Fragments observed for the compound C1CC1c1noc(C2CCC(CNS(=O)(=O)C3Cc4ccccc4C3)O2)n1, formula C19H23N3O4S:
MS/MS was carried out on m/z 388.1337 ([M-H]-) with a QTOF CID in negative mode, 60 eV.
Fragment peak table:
126.056	999
125.072	132
64.970	53
208.106	26
